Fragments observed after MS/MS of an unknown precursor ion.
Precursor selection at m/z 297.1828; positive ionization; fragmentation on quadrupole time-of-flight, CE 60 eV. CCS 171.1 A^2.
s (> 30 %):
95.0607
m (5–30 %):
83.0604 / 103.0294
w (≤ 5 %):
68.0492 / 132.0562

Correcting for [M+H]+, the parent compound comes out at 297.1828 - 1.0073 = 296.1755 Da.
Got 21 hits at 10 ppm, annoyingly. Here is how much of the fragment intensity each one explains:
C13H21FN6O -1.9 ppm, 100%
C16H20N6 +2.0 ppm, 100%
C15H24N2O4 +6.5 ppm, 95%
C13H24N6S -9.4 ppm, 100%
Tie-break: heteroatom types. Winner C16H20N6 (+2.0 ppm, RDBE 10); runner-up C13H24N6S needs more element kinds.
Annotated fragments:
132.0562 C7H6N3+, loss of C9H15N3
103.0294 C6H3N2+, loss of C10H18N4
95.0607 C5H7N2+, loss of C11H14N4
83.0604 C4H7N2+, loss of C12H14N4
68.0492 C4H6N+, loss of C12H15N5
Fragment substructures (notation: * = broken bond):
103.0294 *c1ccc(C#N)cn1
95.0607 *Cc1cncn1C
83.0604 *c1cncn1C
Our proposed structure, n1cc(C#N)ccc1N1CCC(NCc2cncn2C)CC1, matches the formula C16H20N6.
